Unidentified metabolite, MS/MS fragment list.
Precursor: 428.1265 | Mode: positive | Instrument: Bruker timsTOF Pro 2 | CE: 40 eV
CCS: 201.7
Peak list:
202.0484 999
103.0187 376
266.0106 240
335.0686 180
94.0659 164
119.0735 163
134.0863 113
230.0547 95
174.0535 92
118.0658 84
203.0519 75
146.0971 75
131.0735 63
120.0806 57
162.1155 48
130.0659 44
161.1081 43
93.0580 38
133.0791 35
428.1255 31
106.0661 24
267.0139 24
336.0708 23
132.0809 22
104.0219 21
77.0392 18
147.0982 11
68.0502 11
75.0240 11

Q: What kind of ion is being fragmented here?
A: [M+H]+
Q: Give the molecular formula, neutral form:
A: C19H20F3N3O3S
Q: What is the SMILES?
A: O=C(NCC(F)(F)F)c1ccc(S(=O)(=O)N2CCC(Nc3ccccc3)C2)cc1
